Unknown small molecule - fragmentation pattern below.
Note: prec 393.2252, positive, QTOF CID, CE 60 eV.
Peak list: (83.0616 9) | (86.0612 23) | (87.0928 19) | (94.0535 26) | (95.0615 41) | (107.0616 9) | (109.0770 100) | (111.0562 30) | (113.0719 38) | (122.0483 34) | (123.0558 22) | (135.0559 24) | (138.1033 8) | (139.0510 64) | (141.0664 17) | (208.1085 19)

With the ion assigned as [M+H]+, the free molecule has mass 393.2252 - 1.0073 = 392.2179.
56 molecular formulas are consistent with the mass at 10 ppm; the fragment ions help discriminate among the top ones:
C18H28N6O4 +1.8 ppm, 100%
C16H30F2N6OS +2.4 ppm, 100%
C12H29N10O3P +4.5 ppm, 100%
Tie-break: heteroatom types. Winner C18H28N6O4 (+1.8 ppm, RDBE 8); runner-up C12H29N10O3P needs more element kinds.
Fragment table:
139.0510 C6H7N2O2+, loss of C12H22N4O2
113.0719 C5H9N2O+, loss of C13H20N4O3
111.0562 C5H7N2O+, loss of C13H22N4O3
109.0770 C6H9N2+, loss of C12H20N4O4
95.0615 C5H7N2+, loss of C13H22N4O4
Likely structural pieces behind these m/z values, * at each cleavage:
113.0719 *C(=O)N1CCNCC1
111.0562 *C(=O)N1CCNCC1
95.0615 *C(*)c1cnn(C)c1
Everything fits N1(CC)C(=O)COC(C(=O)N(C)CC(=O)N2CCNCC2)C1c1cnn(C)c1, a C18H28N6O4 molecule.
